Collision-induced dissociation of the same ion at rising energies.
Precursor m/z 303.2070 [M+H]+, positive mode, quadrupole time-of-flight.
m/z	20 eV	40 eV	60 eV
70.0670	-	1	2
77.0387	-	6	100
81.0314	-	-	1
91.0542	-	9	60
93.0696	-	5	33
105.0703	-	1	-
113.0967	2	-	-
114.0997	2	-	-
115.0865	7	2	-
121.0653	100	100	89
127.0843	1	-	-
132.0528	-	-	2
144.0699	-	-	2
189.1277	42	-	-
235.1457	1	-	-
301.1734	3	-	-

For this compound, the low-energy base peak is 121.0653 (C8H9O+) and the high-energy base peak is 77.0387 (C6H5+).
Assigned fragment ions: 189.1277 C13H17O+, 121.0653 C8H9O+, 93.0696 C7H9+, 91.0542 C7H7+, 77.0387 C6H5+
Formula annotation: C18H26N2O2
Resolved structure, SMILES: c1cc(CNC(=O)CNC2CC2)c(OC2CCCC2)cc1C
Give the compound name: N-{[2-(cyclopentyloxy)-4-methylphenyl]methyl}-2-(cyclopropylamino)acetamide
